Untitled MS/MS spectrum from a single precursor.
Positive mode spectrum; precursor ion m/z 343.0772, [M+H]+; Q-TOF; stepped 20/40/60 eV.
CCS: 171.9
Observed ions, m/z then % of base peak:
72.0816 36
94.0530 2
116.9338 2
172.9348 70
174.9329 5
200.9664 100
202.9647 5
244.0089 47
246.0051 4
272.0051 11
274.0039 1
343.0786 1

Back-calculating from [M+H]+, 343.0772 - 1.0073 yields a neutral mass of 342.0699 Da.
Elemental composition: C13H19BrN4O2, +2.3 ppm, RDBE 6.
Fragment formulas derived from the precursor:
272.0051 C9H11BrN3O2+, loss of pyrrolidine (C4H9N)
244.0089 C8H11BrN3O+, loss of C5H9NO
200.9664 C6H6BrN2O+, loss of C7H14N2O
172.9348 C4H2BrN2O+, loss of C9H18N2O
72.0816 C4H10N+, loss of C9H10BrN3O2
Possible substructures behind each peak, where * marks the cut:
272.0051 *C(=O)C(C)NC(=O)c1c(Br)cnn1CC
244.0089 *C(C)NC(=O)c1c(Br)cnn1CC
200.9664 *C(=O)c1c(Br)cnn1CC
172.9348 *C(=O)c1c(Br)cnn1*
Result: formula C13H19BrN4O2, SMILES CCn1ncc(Br)c1C(=O)NC(C)C(=O)N1CCCC1
